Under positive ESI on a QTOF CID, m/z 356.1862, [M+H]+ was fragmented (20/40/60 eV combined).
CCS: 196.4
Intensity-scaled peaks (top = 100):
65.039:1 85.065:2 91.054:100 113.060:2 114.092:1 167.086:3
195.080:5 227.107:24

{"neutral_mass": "355.1784", "candidate_formulas": "C16H28F3NO2S (-1.0 ppm), C21H25NO4 (+1.6 ppm), C16H23F2N5O2 (-8.6 ppm), C13H26FN3O7 (+9.7 ppm); 43 CHNOPSFCl formulas within 10 ppm", "formula": "C21H25NO4", "diagnostic_ions": "91.054 = benzyl/tropylium", "smiles": "COc1cc(CNC(=O)C2CCOCC2)ccc1OCc1ccccc1"}
